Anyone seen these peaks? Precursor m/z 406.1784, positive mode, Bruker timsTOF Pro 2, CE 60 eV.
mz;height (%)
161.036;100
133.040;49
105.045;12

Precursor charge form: [M+H]+. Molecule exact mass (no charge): 405.1722. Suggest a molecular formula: C20H27N3O4S. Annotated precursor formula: C20H28N3O4S+. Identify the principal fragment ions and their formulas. 161.036 C8H5N2O2+, 133.040 C7H5N2O+, 105.045 C6H5N2+. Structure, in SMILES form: [nH]1c(=O)n(C2CCCC2)c2ccc(C(=O)N3CCCC(S(C)(=O)=O)CC3)cc12. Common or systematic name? 1-cyclopentyl-5-(4-methanesulfonylazepane-1-carbonyl)-2,3-dihydro-1H-1,3-benzodiazol-2-one.
